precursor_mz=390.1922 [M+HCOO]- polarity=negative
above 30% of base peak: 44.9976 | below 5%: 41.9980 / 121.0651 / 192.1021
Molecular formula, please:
C20H27NO4
Count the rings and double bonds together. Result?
8
Structure, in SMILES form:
CCCCOc1ccc(C(=O)NCCC(O)c2cc(C)oc2C)cc1
MS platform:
Orbitrap ID-X
Energy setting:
NCE 60%
